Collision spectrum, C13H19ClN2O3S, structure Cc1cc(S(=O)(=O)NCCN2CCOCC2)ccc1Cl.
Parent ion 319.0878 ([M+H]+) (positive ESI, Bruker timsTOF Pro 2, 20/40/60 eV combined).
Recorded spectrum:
strong (>30%): 114.092 [C6H12NO+] 125.016 [C7H6Cl+] 319.089 [C13H20ClN2O3S+]
medium (5-30%): 70.065 [C4H8N+] 89.039 [C7H5+] 100.076 [C5H10NO+] 188.978 [C7H6ClO2S+]
CCS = 171.4
